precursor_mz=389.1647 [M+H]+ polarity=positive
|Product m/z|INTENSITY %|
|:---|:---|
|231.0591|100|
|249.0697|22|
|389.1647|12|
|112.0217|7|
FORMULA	C19H24N4O3S
SMILES	COCC(=O)N1CCN(C(=O)c2cccc(NCc3nc(C)cs3)c2)CC1
INSTRUMENT	Orbitrap ID-X
COLLISION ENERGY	NCE 20
